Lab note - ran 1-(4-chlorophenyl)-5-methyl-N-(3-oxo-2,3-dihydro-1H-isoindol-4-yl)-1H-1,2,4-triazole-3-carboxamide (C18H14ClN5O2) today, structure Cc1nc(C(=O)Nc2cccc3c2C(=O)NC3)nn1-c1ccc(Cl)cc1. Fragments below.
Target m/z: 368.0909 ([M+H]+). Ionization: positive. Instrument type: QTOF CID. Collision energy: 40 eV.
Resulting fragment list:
350.080 (999) "C18H13ClN5O+"
238.039 (70)
220.027 (714) "C10H7ClN3O+"
151.006 (292)
123.000 (47)
111.000 (53) "C6H4Cl+"
99.000 (33)
89.039 (58) "C7H5+"
Ion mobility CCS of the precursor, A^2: 191.1
